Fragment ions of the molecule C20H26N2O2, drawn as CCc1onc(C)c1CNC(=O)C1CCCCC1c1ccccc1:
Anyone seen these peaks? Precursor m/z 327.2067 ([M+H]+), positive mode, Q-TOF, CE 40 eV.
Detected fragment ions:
'91.055': 999 (C7H7+)
'124.076': 352 (C7H10NO+)
'159.117': 246 (C12H15+)
'68.050': 232 (C4H6N+)
'81.070': 181 (C6H9+)
'96.081': 168 (C6H10N+)
'112.077': 159 (C6H10NO+)
'117.070': 90 (C9H9+)
'81.058': 82 (C5H7N+)
'79.055': 46 (C6H7+)
'126.092': 35 (C7H12NO+)
'80.050': 32 (C5H6N+)
'83.086': 30 (C6H11+)
'86.060': 30 (C4H8NO+)
'105.070': 25 (C8H9+)
CCS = 176.8
